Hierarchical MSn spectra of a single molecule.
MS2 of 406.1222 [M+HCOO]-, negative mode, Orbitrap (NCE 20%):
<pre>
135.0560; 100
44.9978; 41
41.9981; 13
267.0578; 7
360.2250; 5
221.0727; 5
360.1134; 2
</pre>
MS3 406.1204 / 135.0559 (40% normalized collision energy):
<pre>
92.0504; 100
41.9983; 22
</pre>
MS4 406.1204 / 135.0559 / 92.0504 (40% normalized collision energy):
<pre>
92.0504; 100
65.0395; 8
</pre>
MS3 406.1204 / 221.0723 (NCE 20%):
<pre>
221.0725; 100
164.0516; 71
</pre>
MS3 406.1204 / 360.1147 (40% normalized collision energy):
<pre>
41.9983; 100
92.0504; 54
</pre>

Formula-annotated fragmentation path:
C19H18F2N3O5-, minus C12H11F2NO4 gives C7H7N2O-, minus CHNO gives C6H6N-
C19H18F2N3O5-, minus CH2O2 gives C18H16F2N3O3-
FORMULA: C18H17F2N3O3
SMILES: Fc1cc(OC)cc(F)c1C1CNC(=O)C1NC(=O)Nc1ccccc1
